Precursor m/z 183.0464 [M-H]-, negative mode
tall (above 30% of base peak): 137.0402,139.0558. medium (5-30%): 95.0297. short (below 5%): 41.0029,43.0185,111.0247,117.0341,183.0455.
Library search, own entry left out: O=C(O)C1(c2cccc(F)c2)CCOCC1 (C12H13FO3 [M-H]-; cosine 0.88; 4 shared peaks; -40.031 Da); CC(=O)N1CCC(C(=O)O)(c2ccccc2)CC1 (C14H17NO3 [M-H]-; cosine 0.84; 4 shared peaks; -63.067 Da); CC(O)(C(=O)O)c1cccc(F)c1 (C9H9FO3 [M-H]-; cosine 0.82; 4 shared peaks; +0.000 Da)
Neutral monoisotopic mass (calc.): 184.0536
Write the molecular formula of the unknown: C9H9FO3
Which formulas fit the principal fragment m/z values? 139.0558 C8H8FO-, 137.0402 C8H6FO-, 95.0297 C6H4F-, 41.0029 C2HO-
Give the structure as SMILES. CC(O)(C(=O)O)c1ccc(F)cc1
Instrument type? Orbitrap ID-X
CE: NCE 30%
